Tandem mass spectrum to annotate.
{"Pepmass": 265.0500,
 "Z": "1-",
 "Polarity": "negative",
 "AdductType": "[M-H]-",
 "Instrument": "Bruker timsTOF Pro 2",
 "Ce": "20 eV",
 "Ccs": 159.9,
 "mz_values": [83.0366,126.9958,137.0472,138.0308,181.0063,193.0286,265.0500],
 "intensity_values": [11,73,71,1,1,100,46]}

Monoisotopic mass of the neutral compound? 266.0571
Suggest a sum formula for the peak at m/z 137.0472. C5H5N4O-
Mass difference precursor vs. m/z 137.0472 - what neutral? C6H5ClO
Which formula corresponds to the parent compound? C11H11ClN4O2
Q: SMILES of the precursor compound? CC(Oc1cccc(Cl)c1)C(=O)Nc1nnc[nH]1
